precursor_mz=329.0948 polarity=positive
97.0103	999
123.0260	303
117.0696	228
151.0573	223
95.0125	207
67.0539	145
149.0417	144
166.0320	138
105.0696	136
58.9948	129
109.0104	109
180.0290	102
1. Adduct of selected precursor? [M+H]+
2. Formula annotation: C17H16N2O3S
3. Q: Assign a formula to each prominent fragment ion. 166.0320 C8H8NOS+, 151.0573 C9H11S+, 149.0417 C9H9S+, 123.0260 C7H7S+, 109.0104 C6H5S+, 97.0103 C5H5S+, 67.0539 C5H7+
4. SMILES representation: O=C(c1cc(-c2ccco2)on1)N1CCC(c2cccs2)CC1
5. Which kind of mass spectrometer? Orbitrap ID-X
6. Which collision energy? NCE 60%
